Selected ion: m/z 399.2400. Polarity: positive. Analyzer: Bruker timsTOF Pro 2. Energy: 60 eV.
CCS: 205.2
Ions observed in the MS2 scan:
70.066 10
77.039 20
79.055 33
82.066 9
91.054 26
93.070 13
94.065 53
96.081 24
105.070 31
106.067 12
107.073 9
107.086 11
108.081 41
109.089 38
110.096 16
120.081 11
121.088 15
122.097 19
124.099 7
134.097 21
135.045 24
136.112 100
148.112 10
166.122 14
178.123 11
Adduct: [M+H]+
Formula: C22H30N4O3
Smiles: C1CN(Cc2nnc(-c3cccc(OC)c3)o2)CCC12CN(CC)C1COCC12
